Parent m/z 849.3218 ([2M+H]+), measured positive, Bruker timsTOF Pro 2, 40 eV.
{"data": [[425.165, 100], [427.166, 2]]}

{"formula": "C22H24N4O3S"}
